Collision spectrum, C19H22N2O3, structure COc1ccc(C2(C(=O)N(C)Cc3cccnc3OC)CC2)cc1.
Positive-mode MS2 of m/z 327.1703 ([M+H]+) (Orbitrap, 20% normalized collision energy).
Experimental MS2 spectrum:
abundant [> 30 %] at m/z 122.0599 [C7H8NO+]	147.0803 [C10H11O+]	327.1701 [C19H23N2O3+].
less abundant [5–30 %] at m/z 110.0599 [C6H8NO+]	149.0960 [C10H13O+]	151.0865 [C8H11N2O+]	268.1331.
low abundance [≤ 5 %] at m/z 94.0650 [C6H8N+]	159.0803 [C11H11O+]	161.0960	175.0755 [C11H11O2+]	295.1440 [C18H19N2O2+].
